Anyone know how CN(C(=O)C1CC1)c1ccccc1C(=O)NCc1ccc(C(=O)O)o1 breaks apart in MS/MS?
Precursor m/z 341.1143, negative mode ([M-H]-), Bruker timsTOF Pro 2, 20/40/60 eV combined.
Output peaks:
(297.124, 100)[C17H17N2O3-] (229.098, 37)[C13H13N2O2-] (174.092, 19)[C11H12NO-]
(106.067, 19)[C7H8N-] (84.046, 16)[C4H6NO-] (200.072, 13)[C12H10NO2-]
(217.098, 9)[C12H13N2O2-] (341.114, 9)[C18H17N2O5-]
